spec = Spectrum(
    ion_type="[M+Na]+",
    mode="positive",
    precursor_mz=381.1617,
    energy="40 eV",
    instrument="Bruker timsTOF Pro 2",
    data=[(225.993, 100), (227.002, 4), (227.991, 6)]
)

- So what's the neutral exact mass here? 358.1715
- Best-fit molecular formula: C20H26N2O2S
- Note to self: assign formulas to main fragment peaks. 227.002 C10H6NNaO2S+, 225.993 C10H5NNaO2S+
- Connectivity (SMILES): CC(C)CN(C(=O)c1ccc(-c2cccs2)[nH]c1=O)C1CCCCC1
